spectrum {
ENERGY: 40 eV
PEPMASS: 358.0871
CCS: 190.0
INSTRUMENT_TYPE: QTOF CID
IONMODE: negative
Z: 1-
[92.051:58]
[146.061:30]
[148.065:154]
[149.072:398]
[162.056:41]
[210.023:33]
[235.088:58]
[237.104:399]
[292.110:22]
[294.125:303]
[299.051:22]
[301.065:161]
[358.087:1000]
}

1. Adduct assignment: [M-H]-
2. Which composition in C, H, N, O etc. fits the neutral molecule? C17H17N3O4S
3. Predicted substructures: amide, lactam, aniline nitrogen, sulfonamide, benzene ring
4. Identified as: N-methyl-4-(2-oxo-1,2,3,4-tetrahydroquinoline-6-sulfonamido)benzamide
5. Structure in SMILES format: CNC(=O)c1ccc(NS(=O)(=O)c2ccc3c(c2)CCC(=O)N3)cc1
